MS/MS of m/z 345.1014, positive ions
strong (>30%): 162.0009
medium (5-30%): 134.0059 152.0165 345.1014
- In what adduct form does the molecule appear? [M+H]+
- Formulas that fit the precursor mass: C16H16N4O3S (-0.5 ppm), C8H18ClFN8O2S (-1.4 ppm), C18H17ClN2O3 (+3.9 ppm), C18H17ClF4 (-4.0 ppm), C10H18ClF5N2O3 (+4.4 ppm); 45 CHNOPSFCl formulas within 5 ppm
- Molecular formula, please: C16H16N4O3S
- Going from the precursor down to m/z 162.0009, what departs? C8H13N3O2
- What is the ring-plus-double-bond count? 11
- Structure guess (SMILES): CN1C(=O)NC2(CCN(C(=O)c3ccc4ncsc4c3)CC2)C1=O
- MS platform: Orbitrap ID-X
- Collision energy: merged NCE 20/30/60
